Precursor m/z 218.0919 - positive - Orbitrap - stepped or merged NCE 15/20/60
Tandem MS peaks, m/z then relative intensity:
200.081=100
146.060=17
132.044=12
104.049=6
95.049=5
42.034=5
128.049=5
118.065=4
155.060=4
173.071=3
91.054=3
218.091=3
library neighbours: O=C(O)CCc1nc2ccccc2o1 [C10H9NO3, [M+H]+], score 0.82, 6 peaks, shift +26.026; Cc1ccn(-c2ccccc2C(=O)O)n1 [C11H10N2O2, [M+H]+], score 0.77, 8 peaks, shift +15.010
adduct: [M+H]+
formula: C11H11N3O2
smiles: Cn1cc(Nc2ccccc2)c(C(=O)O)n1
